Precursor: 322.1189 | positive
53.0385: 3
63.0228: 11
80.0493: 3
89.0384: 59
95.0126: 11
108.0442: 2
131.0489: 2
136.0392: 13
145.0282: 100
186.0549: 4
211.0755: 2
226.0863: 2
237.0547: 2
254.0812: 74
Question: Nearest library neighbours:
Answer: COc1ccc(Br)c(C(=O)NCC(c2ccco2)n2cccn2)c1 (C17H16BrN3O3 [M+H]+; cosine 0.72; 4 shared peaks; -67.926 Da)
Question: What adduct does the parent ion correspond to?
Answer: [M+H]+
Question: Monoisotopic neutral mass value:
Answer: 321.1113
Question: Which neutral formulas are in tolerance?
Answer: C9H17FN7O3P (+0.5 ppm), C12H20ClF4NO2 (-0.8 ppm), C18H15N3O3 (+0.9 ppm); 25 CHNOPSFCl formulas within 5 ppm
Question: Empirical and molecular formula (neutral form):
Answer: C18H15N3O3
Question: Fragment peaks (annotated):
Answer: 254.0812 C15H12NO3+, 186.0549 C11H8NO2+, 145.0282 C9H5O2+, 136.0392 C7H6NO2+, 89.0384 C7H5+, 80.0493 C5H6N+, 63.0228 C5H3+, 53.0385 C4H5+
Question: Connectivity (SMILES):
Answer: O=C(NCC(c1ccco1)n1cccn1)c1cc2ccccc2o1
Question: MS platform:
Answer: Orbitrap ID-X, MSn scans merged into one pseudo-MS2
Question: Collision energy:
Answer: merged NCE 15/20/40/60
